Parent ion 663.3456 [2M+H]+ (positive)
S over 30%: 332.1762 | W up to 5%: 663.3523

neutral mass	331.1685
formula	C21H21N3O
fragments	332.1762 C21H22N3O+
instrument	Bruker timsTOF Pro 2
collision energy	20 eV
ccs	255.1
